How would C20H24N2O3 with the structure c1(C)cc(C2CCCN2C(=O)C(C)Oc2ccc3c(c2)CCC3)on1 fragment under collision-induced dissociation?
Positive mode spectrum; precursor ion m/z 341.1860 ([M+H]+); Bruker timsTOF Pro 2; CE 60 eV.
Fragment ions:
[
70.0654 | 0.379
82.0289 | 0.189
91.0549 | 0.300
96.0813 | 0.197
105.0702 | 0.232
115.0547 | 0.530
117.0702 | 0.329
124.0761 | 1.000
]
